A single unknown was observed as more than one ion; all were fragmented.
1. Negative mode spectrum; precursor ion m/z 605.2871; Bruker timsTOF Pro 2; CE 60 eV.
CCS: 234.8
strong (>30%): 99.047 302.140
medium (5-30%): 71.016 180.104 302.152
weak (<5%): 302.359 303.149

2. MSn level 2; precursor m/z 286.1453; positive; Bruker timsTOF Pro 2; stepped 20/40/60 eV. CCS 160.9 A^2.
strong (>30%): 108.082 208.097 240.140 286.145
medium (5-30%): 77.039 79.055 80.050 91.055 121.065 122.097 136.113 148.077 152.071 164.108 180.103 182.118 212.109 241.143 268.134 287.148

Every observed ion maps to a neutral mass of 303.1472 from 605.2871 as [2M-H]-, 303.1486 from 286.1453 as [M+H-H2O]+.
Predicted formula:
C14H22FNO5
Q: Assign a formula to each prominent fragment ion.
from the [M+H-H2O]+ precursor, 240.140 C13H19FNO2+; 208.097 C11H14NO3+; 164.108 C7H15FNO2+; 136.113 C6H15FNO+; 108.082 C4H11FNO+
What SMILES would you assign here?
O=C(OCCCF)N1CCCC(O)(C2(C(=O)O)CCC2)C1
Which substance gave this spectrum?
1-{1-[(3-fluoropropoxy)carbonyl]-3-hydroxypiperidin-3-yl}cyclobutane-1-carboxylic acid
